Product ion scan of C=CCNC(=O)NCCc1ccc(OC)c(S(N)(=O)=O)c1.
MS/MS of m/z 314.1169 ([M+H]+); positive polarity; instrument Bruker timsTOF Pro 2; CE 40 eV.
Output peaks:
Big peaks | 105.071 [C8H9+]	103.055 [C8H7+]	133.065 [C9H9O+]	118.066 [C8H8N+]	91.055 [C7H7+]	134.073	77.039 [C6H5+]	148.076 [C9H10NO+]
CCS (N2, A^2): 162.2
